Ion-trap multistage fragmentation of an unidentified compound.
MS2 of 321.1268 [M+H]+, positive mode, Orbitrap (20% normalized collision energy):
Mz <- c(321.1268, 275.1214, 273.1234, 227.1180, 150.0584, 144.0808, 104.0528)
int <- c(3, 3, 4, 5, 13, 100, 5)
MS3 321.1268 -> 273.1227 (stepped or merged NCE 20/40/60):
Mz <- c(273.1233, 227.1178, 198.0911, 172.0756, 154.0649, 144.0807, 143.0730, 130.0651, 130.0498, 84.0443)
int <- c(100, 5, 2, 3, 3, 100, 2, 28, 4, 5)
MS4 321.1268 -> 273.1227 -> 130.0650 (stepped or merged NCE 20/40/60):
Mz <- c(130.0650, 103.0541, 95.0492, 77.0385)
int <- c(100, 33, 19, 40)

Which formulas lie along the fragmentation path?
C16H21N2O3S+ -(CH4S)-> C15H17N2O3+ -(C6H9NO3)-> C9H8N+
1. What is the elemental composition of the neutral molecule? C16H20N2O3S
2. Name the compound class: Organic acids and derivatives > Carboxylic acids and derivatives
3. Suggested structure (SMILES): c1(C)[nH]c2ccccc2c1CC(=O)NC(CCSC)C(=O)O
